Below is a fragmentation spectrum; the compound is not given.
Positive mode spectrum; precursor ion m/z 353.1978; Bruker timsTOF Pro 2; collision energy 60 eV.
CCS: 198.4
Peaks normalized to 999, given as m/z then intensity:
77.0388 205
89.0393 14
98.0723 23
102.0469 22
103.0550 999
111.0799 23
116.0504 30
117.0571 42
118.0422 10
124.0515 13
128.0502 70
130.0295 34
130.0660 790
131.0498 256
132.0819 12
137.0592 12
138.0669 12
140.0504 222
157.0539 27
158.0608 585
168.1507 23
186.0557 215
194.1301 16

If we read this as [M+H]+, the neutral should be 353.1978 - 1.0073 = 352.1905 Da.
10 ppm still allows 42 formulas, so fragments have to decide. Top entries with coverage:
C17H25FN4O3 -1.5 ppm, 87%
C20H24N4O2 +1.7 ppm, 98%
C13H21FN10O +6.1 ppm, 92%
Best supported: C20H24N4O2, mass error +1.7 ppm, RDBE 11.
Annotated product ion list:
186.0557 C11H8NO2+, loss of C9H17N3
158.0608 C10H8NO+, loss of C10H17N3O
140.0504 C10H6N+, loss of C10H19N3O2
130.0660 C9H8N+, loss of C11H17N3O2
128.0502 C9H6N+, loss of C11H19N3O2
117.0571 C8H7N+, loss of C12H18N3O2
77.0388 C6H5+, loss of C14H20N4O2
Annotation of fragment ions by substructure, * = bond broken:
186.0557 *C(=O)c1ccc(-c2ccco2)nc1C
158.0608 *c1ccc(-c2ccco2)nc1C
With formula C20H24N4O2, the structure that explains the spectrum is Cc1nc(-c2ccco2)ccc1C(=O)Nc1cc(CC(C)(C)C)nn1C.
